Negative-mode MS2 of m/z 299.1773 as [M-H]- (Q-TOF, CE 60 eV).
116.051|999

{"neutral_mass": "300.1838", "candidate_formulas": "C11H24N8S (+0.4 ppm), C13H27F3N2S (-0.4 ppm), C18H24N2O2 (+2.7 ppm), C12H26F2N2O4 (-5.0 ppm), C11H21FN8O (+7.8 ppm); 17 CHNOPSFCl formulas within 10 ppm", "formula": "C18H24N2O2", "groups": "amide; alcohol; benzene ring; indole", "smiles": "CCC(O)CCNC(=O)c1cc2ccccc2n1CC1CC1"}
